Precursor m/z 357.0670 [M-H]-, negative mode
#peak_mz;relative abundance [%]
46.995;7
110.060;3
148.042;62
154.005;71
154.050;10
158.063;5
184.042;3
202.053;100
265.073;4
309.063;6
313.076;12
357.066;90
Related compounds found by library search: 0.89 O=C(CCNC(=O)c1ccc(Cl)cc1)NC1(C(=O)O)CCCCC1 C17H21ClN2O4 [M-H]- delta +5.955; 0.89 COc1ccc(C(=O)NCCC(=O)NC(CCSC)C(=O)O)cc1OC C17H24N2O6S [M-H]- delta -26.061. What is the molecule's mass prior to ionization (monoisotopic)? 358.0754. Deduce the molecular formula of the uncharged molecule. C15H19ClN2O4S. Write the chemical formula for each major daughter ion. 313.076 C14H18ClN2O2S-, 154.050 C7H8NO3-, 148.042 C5H10NO2S-. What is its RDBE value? 7. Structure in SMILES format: CSCCC(NC(=O)CCNC(=O)c1ccc(Cl)cc1)C(=O)O. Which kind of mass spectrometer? Orbitrap ID-X. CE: 20% (normalized).
